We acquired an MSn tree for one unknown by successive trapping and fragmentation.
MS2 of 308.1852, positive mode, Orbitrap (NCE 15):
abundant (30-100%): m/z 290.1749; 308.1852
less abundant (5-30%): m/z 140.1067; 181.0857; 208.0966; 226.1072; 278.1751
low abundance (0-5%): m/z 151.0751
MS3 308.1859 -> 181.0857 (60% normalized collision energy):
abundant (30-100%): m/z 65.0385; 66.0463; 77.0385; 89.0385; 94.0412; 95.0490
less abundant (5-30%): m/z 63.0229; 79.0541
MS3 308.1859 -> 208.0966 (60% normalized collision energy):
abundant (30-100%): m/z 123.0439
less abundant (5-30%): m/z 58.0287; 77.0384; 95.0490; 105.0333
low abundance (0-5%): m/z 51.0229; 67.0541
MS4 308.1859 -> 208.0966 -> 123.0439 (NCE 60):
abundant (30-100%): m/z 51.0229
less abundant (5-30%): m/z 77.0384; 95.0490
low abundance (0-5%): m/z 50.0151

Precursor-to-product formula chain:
C17H26NO4+ -(C7H13NO)-> C10H13O3+
C17H26NO4+ -(C6H12O)-> C11H14NO3+ -(C4H7NO)-> C7H7O2+
{"adduct": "[M+H]+", "formula": "C17H25NO4", "smiles": "CCOc1cc(CO)ccc1OCC(=O)NC1CCCCC1"}
